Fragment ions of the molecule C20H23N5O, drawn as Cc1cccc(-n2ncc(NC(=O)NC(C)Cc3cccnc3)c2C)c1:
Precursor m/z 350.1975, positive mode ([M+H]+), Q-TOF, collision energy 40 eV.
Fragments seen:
strong (> 30 %)	120.0811 [C8H10N+] / 214.0980 [C12H12N3O+]
medium (5–30 %)	92.0501 [C6H6N+] / 144.0812 / 163.0870 [C9H11N2O+] / 171.0920 [C11H11N2+] / 188.1186 [C11H14N3+] / 199.0745 [C11H9N3O+]
